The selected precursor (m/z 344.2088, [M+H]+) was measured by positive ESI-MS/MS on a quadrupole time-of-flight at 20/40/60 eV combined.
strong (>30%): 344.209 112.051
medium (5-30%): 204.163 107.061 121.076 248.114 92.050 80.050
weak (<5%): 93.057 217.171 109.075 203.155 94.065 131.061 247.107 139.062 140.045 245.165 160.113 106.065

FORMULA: C18H25N5O2
SMILES: Cn1cnn(CC(=O)N(Cc2ccncc2)CC2CCCCC2)c1=O
